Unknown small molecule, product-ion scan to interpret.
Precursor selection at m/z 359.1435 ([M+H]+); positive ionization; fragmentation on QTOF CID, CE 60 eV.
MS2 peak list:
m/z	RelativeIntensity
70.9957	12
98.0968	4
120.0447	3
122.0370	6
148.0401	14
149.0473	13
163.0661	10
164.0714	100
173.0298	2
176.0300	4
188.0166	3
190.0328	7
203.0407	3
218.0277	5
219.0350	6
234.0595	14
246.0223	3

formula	C19H22N2O3S
smiles	C=CCN(C(=O)Cc1csc(-c2ccc(OC)c(OC)c2)n1)C1CC1
name	N-cyclopropyl-2-[2-(3,4-dimethoxyphenyl)-1,3-thiazol-4-yl]-N-(prop-2-en-1-yl)acetamide
